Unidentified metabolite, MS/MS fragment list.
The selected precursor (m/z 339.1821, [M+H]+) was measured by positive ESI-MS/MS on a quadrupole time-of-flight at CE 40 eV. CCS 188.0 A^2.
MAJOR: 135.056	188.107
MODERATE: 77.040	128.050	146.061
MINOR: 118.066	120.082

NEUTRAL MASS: 338.1743
PRECURSOR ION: C19H23N4O2+
FRAGMENTS: 188.107 C12H14NO+; 146.061 C9H8NO+; 135.056 C7H7N2O+
DIAGNOSTIC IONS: 77.040 = phenyl
FORMULA: C19H22N4O2
RDBE: 11
GROUPS: amide, benzene ring, pyrazole
SMILES: O=C(NCCCC(=O)N1CCc2ccccc21)c1cc(C2CC2)[nH]n1
NAME: 5-cyclopropyl-N-[4-(2,3-dihydro-1H-indol-1-yl)-4-oxobutyl]-1H-pyrazole-3-carboxamide
